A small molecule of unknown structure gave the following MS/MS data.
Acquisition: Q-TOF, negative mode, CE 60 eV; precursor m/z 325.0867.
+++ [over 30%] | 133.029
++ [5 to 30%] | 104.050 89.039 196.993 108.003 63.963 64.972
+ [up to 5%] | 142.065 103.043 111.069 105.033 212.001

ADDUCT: [M-H]-
NEUTRAL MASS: 326.0936
PRECURSOR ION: C14H17N2O5S-
FRAGMENTS: 133.029 C8H5O2-; 108.003 C6H4S-; 89.039 C7H5-; 64.972 HO2S-; 63.963 O2S-
FORMULA: C14H18N2O5S
RDBE: 7
GROUPS: lactone; tertiary amine; sulfonamide; benzene ring; morpholine
SMILES: CN1CCOC(CNS(=O)(=O)c2ccc3c(c2)C(=O)OC3)C1
